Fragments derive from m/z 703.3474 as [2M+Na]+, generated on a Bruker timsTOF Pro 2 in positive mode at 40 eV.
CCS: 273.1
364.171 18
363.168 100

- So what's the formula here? C20H24N2O3
- Peak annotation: 363.168 C20H24N2NaO3+
